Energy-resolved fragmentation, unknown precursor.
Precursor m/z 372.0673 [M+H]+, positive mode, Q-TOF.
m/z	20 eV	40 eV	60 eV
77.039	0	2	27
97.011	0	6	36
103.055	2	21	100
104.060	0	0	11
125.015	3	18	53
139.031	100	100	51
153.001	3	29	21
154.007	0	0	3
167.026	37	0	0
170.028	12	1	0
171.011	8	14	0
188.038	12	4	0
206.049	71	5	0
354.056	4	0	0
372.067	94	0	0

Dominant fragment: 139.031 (C8H8Cl+) at low energy, 103.055 (C8H7+) at high energy.
- Major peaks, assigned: 206.049 C7H12NO4S+, 188.038 C7H10NO3S+, 171.011 C7H7O3S+, 170.028 C7H8NO2S+, 167.026 C9H8ClO+, 153.001 C7H5O2S+, 139.031 C8H8Cl+, 125.015 C7H6Cl+
- Proposed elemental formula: C16H18ClNO5S
- Molecule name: 2-[3-(2-chlorophenyl)propanoyl]-5,5-dioxo-5lambda6-thia-2-azaspiro[3.4]octane-8-carboxylic acid
- Which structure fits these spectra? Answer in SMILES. O=C(O)C1CCS(=O)(=O)C12CN(C(=O)CCc1ccccc1Cl)C2
